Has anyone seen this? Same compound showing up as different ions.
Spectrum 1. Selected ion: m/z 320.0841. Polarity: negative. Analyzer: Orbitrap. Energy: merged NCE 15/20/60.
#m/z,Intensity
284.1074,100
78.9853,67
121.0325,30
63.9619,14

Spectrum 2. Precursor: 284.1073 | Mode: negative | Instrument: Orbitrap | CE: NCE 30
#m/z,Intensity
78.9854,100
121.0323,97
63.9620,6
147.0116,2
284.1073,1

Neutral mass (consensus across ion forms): 285.1147 from 320.0841 as [M+Cl]-; 285.1146 from 284.1073 as [M-H]-
formula	C12H19N3O3S
fragments	from the [M+Cl]- precursor, 284.1074 C12H18N3O3S-, 121.0325 C4H9O2S-, 78.9853 CH3O2S-, 63.9619 O2S-
smiles	CC(C)S(=O)(=O)CC(=O)Nc1c2c(nn1C)CCC2
